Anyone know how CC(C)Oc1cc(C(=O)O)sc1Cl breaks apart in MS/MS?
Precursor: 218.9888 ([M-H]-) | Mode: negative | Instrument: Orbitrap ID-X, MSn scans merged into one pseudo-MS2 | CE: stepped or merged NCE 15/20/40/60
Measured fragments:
dominant: 131.9440 [C4HClOS-]; 174.9986 [C7H8ClOS-]. intermediate: 68.9802; 218.9884 [C8H8ClO3S-]. minor: 96.9752 [C4HOS-]; 132.9518 [C4H2ClOS-].
